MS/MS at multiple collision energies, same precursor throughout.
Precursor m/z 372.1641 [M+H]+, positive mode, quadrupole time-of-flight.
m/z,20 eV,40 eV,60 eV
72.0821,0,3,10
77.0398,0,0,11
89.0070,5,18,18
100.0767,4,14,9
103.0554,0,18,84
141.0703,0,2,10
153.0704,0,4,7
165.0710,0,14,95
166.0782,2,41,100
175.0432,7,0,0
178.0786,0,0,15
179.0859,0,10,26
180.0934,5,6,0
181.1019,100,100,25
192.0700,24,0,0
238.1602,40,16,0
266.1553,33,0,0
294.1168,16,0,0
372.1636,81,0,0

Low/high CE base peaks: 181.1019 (C14H13+) / 166.0782 (C13H10+).
Major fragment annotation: 294.1168 C15H20NO3S+, 266.1553 C18H20NO+, 238.1602 C17H20N+, 192.0700 C7H14NO3S+, 181.1019 C14H13+, 179.0859 C14H11+, 178.0786 C14H10+, 166.0782 C13H10+. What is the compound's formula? C21H25NO3S. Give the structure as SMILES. C(CNC(=O)C(C)(C)S(=O)(=O)C1CC1)(c1ccccc1)c1ccccc1.
